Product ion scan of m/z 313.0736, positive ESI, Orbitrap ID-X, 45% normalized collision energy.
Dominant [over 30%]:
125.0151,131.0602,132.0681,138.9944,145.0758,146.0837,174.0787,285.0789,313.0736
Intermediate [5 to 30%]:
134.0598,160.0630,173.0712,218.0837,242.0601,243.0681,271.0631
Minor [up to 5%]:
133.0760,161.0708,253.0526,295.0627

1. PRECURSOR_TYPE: [M+H]+
2. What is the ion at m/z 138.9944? C7H4ClO+
3. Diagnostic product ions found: 125.0151 = chlorobenzyl
4. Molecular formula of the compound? C17H13ClN2O2
5. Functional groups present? ketone, benzene ring, aryl chloride
6. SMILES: Cc1nc2ccccc2n(CC(=O)c2ccc(Cl)cc2)c1=O
